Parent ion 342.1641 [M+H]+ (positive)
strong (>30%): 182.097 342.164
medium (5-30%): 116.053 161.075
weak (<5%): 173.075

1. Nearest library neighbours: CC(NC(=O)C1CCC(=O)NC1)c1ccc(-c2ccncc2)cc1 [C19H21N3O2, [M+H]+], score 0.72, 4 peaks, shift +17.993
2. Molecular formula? C19H23N3OS
3. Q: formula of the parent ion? C19H24N3OS+
4. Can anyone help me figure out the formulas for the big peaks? 182.097 C13H12N+, 161.075 C6H13N2OS+, 116.053 C5H10NS+
5. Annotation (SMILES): c1ccc2c(C3=CCN(C(=O)CN4CCSCC4)CC3)c[nH]c2c1
6. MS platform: Bruker timsTOF Pro 2
7. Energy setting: 20 eV
8. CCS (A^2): 192.4
